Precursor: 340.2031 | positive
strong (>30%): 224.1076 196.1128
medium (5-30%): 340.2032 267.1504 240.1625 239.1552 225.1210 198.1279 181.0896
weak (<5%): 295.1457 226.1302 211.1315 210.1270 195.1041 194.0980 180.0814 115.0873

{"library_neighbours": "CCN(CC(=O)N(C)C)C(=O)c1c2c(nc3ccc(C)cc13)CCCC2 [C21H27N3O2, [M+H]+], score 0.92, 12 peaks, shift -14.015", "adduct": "[M+H]+", "neutral_mass": "339.1947", "candidate_formulas": "C20H25N3O2 (+3.4 ppm), C25H25N (-8.5 ppm), C14H30FN3O3S (-9.9 ppm); 28 CHNOPSFCl formulas within 10 ppm", "formula": "C20H25N3O2", "smiles": "Cc1ccc2nc3c(c(C(=O)N(C)CC(=O)N(C)C)c2c1)CCCC3", "instrument": "Bruker timsTOF Pro 2", "collision_energy": "40 eV", "ccs": "183.1"}
